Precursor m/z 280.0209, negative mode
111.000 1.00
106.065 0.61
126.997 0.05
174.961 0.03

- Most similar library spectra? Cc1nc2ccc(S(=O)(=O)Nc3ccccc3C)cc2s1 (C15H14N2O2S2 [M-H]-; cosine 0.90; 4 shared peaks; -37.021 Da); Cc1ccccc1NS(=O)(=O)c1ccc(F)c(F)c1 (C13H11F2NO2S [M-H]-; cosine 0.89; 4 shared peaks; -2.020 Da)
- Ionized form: [M-H]-
- How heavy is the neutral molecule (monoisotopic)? 281.0277
- Elemental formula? C13H12ClNO2S
- Peak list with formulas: 111.000 C6H4Cl-; 106.065 C7H8N-
- Count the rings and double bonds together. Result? 8
- Structure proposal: Cc1ccccc1NS(=O)(=O)c1ccc(Cl)cc1
- Which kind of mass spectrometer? Bruker timsTOF Pro 2
- CE: 60 eV
- CCS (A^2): 159.5
